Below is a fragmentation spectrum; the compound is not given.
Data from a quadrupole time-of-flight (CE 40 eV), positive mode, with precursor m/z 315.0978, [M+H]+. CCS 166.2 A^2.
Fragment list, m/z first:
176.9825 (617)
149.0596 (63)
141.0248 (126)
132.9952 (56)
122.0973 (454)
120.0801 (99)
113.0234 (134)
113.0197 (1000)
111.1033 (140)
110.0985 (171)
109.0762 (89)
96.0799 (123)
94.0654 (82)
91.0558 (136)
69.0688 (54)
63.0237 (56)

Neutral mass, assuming [M+H]+: 315.0978 - 1.0073 = 314.0905 Da.
Formula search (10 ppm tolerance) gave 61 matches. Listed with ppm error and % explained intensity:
C9H14N8O3S -1.4 ppm, 91%
C14H16F2N2O2S +1.5 ppm, 93%
C10H15N6O4P +4.1 ppm, 91%
C9H17ClF2N6S +4.2 ppm, 91%
C7H13F3N8OS +6.4 ppm, 93%
While C14H16F2N2O2S and C7H13F3N8OS explain an equal share of the peaks, the assignment goes to C14H16F2N2O2S (+1.5 ppm, RDBE 7).
Major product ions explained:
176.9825 C6H3F2O2S+, loss of C8H14N2
120.0801 C8H10N+, loss of C6H7F2NO2S
113.0197 C6H3F2+, loss of C8H14N2O2S
111.1033 C7H13N+, loss of C7H4F2NO2S
110.0985 C7H12N+, loss of C7H5F2NO2S
109.0762 C6H9N2+, loss of C8H8F2O2S
96.0799 C6H10N+, loss of C8H7F2NO2S
94.0654 C6H8N+, loss of C8H9F2NO2S
69.0688 C5H9+, loss of C9H8F2N2O2S
Which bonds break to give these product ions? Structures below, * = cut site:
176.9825 *S(=O)(=O)c1cccc(F)c1F
113.0197 *c1cccc(F)c1F
111.1033 *CCN(*)C(C)C1CC1
110.0985 *CCN(*)C(C)C1CC1
Answer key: N-(2-cyanoethyl)-N-(1-cyclopropylethyl)-2,3-difluorobenzene-1-sulfonamide (C14H16F2N2O2S); SMILES CC(C1CC1)N(CCC#N)S(=O)(=O)c1cccc(F)c1F
